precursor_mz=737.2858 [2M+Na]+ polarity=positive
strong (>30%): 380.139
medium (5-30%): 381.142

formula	C19H20FN3O3
instrument	Bruker timsTOF Pro 2
collision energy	60 eV
ccs	256.8
